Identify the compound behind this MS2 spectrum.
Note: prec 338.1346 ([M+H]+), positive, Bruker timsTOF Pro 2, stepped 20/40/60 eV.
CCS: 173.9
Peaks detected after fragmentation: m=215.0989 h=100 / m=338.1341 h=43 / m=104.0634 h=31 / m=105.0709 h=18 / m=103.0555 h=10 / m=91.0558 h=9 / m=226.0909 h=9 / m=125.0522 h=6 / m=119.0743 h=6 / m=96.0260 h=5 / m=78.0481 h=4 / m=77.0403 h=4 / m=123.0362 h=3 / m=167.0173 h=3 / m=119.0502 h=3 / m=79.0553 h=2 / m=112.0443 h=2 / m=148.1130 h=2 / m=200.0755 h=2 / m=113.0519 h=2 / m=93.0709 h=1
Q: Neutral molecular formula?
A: C16H20FN3O2S
Q: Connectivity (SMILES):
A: CC(C)NS(=O)(=O)Cc1ccc(CNc2ncccc2F)cc1
